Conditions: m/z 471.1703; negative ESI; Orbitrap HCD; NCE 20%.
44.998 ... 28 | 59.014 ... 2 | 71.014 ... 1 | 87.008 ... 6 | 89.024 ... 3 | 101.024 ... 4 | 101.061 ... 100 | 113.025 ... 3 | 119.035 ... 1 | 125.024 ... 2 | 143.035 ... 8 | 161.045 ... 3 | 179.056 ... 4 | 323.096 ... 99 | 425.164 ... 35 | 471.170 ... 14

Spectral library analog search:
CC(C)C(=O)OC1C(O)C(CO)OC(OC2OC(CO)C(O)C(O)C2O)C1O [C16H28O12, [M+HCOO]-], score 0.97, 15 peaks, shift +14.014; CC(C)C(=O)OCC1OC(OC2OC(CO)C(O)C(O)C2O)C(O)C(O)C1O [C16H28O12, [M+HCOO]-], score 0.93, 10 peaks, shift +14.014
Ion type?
[M+HCOO]-
Formula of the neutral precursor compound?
C17H30O12
What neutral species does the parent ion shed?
CH2O2 (formic acid from the adduct) to 425.164
How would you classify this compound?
Lipids and lipid-like molecules > Saccharolipids > Acyltrehaloses
What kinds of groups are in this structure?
ester; alcohol; glycoside
Report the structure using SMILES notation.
OCC1OC(OC2OC(CO)C(O)C(O)C2O)C(OC(=O)C(C)CC)C(O)C1O
